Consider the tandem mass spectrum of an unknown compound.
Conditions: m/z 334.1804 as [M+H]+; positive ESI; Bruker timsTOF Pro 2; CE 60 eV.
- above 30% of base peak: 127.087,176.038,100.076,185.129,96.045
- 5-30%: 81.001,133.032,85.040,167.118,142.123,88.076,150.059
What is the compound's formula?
C14H27N3O4S
Functional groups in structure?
tertiary amine, urea, morpholine, pyrrolidine
Elucidated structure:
CC(CNC(=O)N1CCC(S(C)(=O)=O)C1)CN1CCOCC1
